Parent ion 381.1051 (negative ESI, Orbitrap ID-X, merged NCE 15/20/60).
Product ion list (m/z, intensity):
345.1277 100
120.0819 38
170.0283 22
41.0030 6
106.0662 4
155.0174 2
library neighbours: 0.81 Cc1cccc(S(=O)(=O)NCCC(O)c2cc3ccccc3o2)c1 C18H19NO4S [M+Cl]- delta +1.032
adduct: [M+Cl]-
candidate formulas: C12H28Cl2N4OS (-1.1 ppm), C18H22N2O3S (+1.7 ppm), C16H27O4PS (-3.1 ppm), C16H24FO5P (+3.4 ppm), C13H23ClN6OS (+4.2 ppm); 40 CHNOPSFCl formulas within 5 ppm
formula: C18H22N2O3S
groups: amide, sulfonamide, benzene ring
smiles: Cc1ccc(S(=O)(=O)NCCC(=O)Nc2c(C)cccc2C)cc1
